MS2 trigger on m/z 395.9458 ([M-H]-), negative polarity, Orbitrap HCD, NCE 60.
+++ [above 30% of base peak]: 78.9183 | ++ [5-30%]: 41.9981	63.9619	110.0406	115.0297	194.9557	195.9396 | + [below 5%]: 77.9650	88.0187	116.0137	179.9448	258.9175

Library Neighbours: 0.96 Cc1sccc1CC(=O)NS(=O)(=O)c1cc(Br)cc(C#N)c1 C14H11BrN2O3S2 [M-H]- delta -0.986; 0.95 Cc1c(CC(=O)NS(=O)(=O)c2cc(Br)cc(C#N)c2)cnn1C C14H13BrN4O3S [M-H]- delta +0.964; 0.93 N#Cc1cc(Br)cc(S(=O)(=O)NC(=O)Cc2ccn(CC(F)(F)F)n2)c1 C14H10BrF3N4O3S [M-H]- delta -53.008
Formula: C14H9BrFN3O3S
Fragments: 115.0297 C7H3N2-; 78.9183 Br-; 41.9981 CNO-
Smiles: N#Cc1cc(Br)cc(S(=O)(=O)NC(=O)Cc2ccc(F)cn2)c1
